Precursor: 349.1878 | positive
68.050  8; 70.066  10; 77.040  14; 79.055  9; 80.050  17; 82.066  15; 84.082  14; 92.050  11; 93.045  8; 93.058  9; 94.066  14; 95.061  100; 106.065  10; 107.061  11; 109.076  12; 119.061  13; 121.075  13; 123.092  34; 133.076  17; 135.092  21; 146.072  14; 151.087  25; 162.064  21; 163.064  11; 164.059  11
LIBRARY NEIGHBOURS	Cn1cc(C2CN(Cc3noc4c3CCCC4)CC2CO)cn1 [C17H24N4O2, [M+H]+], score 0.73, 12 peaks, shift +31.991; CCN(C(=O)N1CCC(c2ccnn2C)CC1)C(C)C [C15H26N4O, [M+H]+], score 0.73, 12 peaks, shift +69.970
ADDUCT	[M+H]+
NEUTRAL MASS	348.1798
CANDIDATE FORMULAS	C17H24N4O4 (+2.2 ppm), C13H28F3N2O3P (+4.5 ppm), C17H29FO4S (+10.0 ppm); 39 CHNOPSFCl formulas within 10 ppm
FORMULA	C17H24N4O4
FRAGMENTS	151.087 C8H11N2O+, 135.092 C8H11N2+, 133.076 C8H9N2+, 123.092 C7H11N2+, 95.061 C5H7N2+, 94.066 C6H8N+, 82.066 C5H8N+, 80.050 C5H6N+
NAME	6-(methoxymethyl)-2,2-dimethyl-4-{5-[(4-methyl-1H-pyrazol-1-yl)methyl]-1,2-oxazole-3-carbonyl}morpholine
SMILES	COCC1CN(C(=O)c2cc(Cn3cc(C)cn3)on2)CC(C)(C)O1
INSTRUMENT	Bruker timsTOF Pro 2
COLLISION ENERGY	60 eV
CCS	190.8
